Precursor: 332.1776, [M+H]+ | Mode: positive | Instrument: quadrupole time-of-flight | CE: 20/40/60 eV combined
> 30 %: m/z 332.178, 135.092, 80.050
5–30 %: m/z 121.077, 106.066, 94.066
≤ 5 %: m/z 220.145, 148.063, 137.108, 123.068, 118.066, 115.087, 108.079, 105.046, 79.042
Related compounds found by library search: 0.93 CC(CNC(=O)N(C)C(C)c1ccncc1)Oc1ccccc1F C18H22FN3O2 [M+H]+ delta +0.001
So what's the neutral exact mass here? 331.1696
Molecular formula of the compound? C18H22FN3O2
Major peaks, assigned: 220.145 C12H18N3O+; 106.066 C4H9FNO+
Loss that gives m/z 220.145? C6H5FO
Assigned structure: CC(C)n1ccc(C(=O)N2CC(c3ccccc3)C(F)(CO)C2)n1
